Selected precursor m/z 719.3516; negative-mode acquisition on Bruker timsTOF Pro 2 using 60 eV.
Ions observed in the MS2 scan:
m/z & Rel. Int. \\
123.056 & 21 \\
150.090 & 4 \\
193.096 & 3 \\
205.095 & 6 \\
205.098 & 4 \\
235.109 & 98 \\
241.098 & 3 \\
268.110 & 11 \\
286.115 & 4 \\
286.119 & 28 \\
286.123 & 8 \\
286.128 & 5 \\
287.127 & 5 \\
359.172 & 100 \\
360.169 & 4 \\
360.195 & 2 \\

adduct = [2M-H]-
formula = C18H24N4O4
smiles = CCc1nnc(C2CC(O)CN2C(=O)c2cc(O)nc(CC(C)C)c2)o1
